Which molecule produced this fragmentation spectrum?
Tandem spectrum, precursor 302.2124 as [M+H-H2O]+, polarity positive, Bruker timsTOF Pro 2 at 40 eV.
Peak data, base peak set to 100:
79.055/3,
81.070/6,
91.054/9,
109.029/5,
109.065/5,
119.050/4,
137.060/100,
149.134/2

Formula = C19H29NO3
Groups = amide; alcohol; pyrrolidine; furan
Smiles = CCCc1occc1C(=O)N1CCCC1C1CCCCC1(C)O
